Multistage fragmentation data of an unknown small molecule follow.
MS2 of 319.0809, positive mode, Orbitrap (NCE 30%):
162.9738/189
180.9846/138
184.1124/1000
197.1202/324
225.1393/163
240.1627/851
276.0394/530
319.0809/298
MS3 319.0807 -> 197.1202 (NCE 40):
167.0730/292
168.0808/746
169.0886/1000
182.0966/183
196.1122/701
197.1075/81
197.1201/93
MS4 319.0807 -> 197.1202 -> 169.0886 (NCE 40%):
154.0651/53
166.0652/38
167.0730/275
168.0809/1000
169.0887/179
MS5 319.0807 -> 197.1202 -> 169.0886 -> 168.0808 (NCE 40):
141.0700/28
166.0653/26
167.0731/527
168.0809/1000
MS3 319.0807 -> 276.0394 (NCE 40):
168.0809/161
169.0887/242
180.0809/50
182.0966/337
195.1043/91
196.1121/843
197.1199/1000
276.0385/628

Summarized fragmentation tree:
C16H20BrN2+ -(C2H5BrN)-> C14H15N+ -(C2H4)-> C12H11N+ -(H)-> C12H10N+
C16H20BrN2+ -(C2H5N)-> C14H15BrN+
1. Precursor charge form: [M+H]+
2. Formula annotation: C16H19BrN2
3. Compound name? Antidepressant agent 1
4. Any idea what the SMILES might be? CCN1CCn2c3c(c4cc(Br)ccc42)CCCC31
